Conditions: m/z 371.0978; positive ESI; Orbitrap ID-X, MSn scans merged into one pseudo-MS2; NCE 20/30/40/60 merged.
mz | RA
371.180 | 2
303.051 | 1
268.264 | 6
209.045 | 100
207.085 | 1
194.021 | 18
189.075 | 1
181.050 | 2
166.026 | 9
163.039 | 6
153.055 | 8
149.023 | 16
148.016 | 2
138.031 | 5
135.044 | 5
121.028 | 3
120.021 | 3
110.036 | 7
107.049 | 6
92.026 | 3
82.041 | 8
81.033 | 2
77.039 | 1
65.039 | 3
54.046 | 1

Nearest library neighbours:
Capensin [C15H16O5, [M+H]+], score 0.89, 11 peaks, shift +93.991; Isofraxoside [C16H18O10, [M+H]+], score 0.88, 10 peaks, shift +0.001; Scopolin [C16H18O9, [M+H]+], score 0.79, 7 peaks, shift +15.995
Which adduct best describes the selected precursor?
[M+H]+
Which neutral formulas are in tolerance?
C12H20ClF5N2OS (+0.1 ppm), C16H18O10 (+1.4 ppm), C9H21ClF2N4O5S (+4.3 ppm); 74 CHNOPSFCl formulas within 5 ppm
Deduce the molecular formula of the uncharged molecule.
C16H18O10
Note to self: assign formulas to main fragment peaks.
209.045 C10H9O5+; 194.021 C9H6O5+; 149.023 C8H5O3+
Which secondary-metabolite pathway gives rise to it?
Shikimates and Phenylpropanoids > Coumarins
Deduced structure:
COc1cc2ccc(=O)oc2c(OC2OC(CO)C(O)C(O)C2O)c1O
Putative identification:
Fraxin
